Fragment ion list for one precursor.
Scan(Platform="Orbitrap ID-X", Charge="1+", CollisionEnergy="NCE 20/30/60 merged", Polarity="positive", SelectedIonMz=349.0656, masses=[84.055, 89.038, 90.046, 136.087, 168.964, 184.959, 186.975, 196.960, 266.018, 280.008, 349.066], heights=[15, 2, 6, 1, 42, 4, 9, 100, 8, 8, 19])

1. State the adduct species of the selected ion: [M+H]+
2. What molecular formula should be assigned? C15H17BrN4O
3. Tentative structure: Cc1ccc(Br)cc1C(=O)N1CCCC1c1nncn1C
